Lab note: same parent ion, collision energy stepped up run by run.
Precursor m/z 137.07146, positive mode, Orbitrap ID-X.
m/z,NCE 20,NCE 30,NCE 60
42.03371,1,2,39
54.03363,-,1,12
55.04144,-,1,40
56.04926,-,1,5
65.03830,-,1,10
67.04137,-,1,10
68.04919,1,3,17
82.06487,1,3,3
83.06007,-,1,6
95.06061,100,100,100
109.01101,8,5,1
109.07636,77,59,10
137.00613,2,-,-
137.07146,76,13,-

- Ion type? [M+H-H2O]+
- Formula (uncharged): C7H10N2O2
- SMILES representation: Cn1ccc(CCC(=O)O)n1
